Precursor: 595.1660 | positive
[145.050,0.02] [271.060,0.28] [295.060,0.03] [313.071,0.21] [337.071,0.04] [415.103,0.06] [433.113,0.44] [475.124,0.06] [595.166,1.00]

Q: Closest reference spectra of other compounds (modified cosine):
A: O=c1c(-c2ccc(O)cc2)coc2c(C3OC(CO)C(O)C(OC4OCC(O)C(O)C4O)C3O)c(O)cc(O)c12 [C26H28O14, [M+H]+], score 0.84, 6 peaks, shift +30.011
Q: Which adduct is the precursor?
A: [M+H]+
Q: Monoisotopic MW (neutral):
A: 594.1585
Q: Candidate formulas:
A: C27H30O15 (+0.4 ppm), C19H33F6N2O8PS (-2.1 ppm), C17H37Cl2N10O3PS2 (-3.2 ppm), C17H28ClF4N10O5P (-3.2 ppm); 451 CHNOPSFCl formulas within 5 ppm
Q: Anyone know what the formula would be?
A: C27H30O15
Q: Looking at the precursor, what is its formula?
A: C27H31O15+
Q: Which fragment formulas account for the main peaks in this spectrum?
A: 433.113 C21H21O10+, 313.071 C17H13O6+, 271.060 C15H11O5+
Q: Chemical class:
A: Phenylpropanoids and polyketides > Flavonoids > Flavonoid glycosides
Q: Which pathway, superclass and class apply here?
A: Shikimates and Phenylpropanoids > Flavonoids
Q: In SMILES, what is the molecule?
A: O=c1cc(-c2ccc(O)cc2)oc2c(C3OC(CO)C(O)C(O)C3OC3OC(CO)C(O)C(O)C3O)c(O)cc(O)c12
Q: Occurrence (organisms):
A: Cannabis sativa, Trollius ledebouri and 1 more
Q: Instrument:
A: Orbitrap ID-X
Q: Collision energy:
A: NCE 15%
